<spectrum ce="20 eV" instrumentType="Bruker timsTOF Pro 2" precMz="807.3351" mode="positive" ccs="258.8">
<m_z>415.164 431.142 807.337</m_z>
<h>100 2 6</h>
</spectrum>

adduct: [2M+Na]+
formula: C23H24N2O4
